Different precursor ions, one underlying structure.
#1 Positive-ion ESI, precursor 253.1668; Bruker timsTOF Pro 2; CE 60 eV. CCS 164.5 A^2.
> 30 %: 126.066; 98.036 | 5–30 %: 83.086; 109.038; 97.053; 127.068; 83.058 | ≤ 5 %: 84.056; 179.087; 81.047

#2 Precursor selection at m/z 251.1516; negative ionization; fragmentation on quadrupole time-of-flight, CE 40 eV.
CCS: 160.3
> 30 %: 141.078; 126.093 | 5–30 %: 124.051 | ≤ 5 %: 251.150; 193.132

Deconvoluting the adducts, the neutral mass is 252.1595 from 253.1668 as [M+H]+, 252.1589 from 251.1516 as [M-H]-.
formula: C12H20N4O2
fragments: from the [M+H]+ precursor, 126.066 C5H8N3O+; 109.038 C5H5N2O+; 98.036 C3H4N3O+; 84.056 C3H6N3+; 83.086 C6H11+
smiles: O=C(NCCCc1n[nH]c(=O)[nH]1)C1CCCCC1
